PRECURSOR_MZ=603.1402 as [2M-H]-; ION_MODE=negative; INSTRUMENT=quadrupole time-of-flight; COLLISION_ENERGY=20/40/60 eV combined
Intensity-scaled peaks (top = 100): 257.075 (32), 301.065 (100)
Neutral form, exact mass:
302.0725
Which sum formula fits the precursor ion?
C30H27N4O6S2-
Candidate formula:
C15H14N2O3S
Q: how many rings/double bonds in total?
10
Can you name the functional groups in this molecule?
carboxylic acid, amide, pyridine, pyrrolidine, thiophene
Give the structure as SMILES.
O=C(O)c1ccc(C(=O)N2CCCC2c2ccsc2)cn1
